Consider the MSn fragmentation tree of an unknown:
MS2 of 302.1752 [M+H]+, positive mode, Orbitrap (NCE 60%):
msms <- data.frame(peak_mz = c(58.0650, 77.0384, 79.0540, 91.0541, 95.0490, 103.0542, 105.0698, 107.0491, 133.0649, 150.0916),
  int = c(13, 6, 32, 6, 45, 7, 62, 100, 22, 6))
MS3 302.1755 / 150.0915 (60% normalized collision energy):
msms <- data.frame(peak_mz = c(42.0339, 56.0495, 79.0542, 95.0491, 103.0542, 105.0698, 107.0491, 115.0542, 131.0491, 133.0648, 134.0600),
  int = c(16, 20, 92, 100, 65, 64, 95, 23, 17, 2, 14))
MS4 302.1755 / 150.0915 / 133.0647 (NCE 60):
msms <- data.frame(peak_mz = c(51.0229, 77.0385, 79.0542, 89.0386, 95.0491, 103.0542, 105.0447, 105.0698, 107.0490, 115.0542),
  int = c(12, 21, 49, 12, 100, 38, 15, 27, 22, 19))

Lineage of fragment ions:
C18H24NO3+, minus C9H12O2 gives C9H12NO+, minus H3N gives C9H9O+
formula: C18H23NO3
smiles: CC(COc1ccccc1)NC(C)C(O)c1ccc(O)cc1
name: isoxsuprine
